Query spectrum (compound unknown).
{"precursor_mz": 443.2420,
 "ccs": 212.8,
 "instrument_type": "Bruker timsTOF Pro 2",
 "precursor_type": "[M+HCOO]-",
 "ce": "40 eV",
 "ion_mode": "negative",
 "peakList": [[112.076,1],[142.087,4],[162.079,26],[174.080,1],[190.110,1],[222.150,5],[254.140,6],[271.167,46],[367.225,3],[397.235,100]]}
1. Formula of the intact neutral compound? C21H30N6O2
2. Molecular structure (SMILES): Cc1nc(N2CCC3(NC(=O)CC4CCOCC4)CCCC23)c2cnn(C)c2n1
